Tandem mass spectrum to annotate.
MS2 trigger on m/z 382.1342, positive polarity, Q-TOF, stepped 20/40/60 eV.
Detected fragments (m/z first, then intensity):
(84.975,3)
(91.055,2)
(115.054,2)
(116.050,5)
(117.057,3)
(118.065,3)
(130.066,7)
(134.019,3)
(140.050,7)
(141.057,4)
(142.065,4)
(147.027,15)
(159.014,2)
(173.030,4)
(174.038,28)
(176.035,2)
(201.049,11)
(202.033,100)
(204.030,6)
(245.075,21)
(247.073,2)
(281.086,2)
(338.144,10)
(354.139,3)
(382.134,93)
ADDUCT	[M+H]+
FORMULA	C19H19N5O2S
SMILES	Cc1ccccc1-c1nc(C(=O)N2CCN(c3cnn(C)c3)C(=O)C2)cs1
NAME	1-(1-methyl-1H-pyrazol-4-yl)-4-[2-(2-methylphenyl)-1,3-thiazole-4-carbonyl]piperazin-2-one
